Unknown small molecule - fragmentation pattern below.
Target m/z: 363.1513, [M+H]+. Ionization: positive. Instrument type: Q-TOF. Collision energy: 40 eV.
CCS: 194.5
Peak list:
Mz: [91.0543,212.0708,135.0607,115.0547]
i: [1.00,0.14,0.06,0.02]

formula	C22H19FN2O2
smiles	O=C(NC1CC1c1cccc(F)c1)c1cccn(Cc2ccccc2)c1=O
